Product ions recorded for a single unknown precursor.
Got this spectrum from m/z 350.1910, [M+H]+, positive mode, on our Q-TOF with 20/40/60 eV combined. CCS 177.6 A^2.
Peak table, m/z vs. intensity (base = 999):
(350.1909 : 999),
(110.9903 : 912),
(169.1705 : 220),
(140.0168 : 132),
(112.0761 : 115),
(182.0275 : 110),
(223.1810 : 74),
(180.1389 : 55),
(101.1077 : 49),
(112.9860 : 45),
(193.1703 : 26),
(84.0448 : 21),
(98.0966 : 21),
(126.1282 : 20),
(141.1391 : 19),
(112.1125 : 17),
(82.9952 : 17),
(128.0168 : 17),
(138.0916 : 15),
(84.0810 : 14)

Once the [M+H]+ adduct is accounted for, M = 350.1910 - 1.0073 = 349.1837 Da.
Entry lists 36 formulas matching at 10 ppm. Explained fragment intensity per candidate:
C15H28FN3O3S +0.5 ppm, 94%
C16H32NO3PS -0.9 ppm, 71%
C18H27N3O2S +3.8 ppm, 98%
C15H31N3O2S2 -5.9 ppm, 37%
C11H24FN9OS +8.2 ppm, 94%
With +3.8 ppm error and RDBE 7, C18H27N3O2S fits the fragments better than the alternatives.
Fragment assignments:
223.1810 C13H23N2O+, loss of C5H5NOS
182.0275 C8H8NO2S+, loss of C10H20N2
180.1389 C11H18NO+, loss of C7H10N2OS
169.1705 C10H21N2+, loss of C8H7NO2S
140.0168 C6H6NOS+, loss of C12H22N2O
112.0761 C6H10NO+, loss of C12H18N2OS
110.9903 C5H3OS+, loss of C13H25N3O
Proposed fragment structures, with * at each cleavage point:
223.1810 *CCC(=O)N1CCCN(CC2CCC2)CC1
182.0275 *C(=O)CCNC(=O)c1cccs1
169.1705 *N1CCCN(CC2CCC2)CC1
140.0168 *CNC(=O)c1cccs1
Correct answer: N(CCC(=O)N1CCCN(CC2CCC2)CC1)C(=O)c1cccs1 with formula C18H27N3O2S
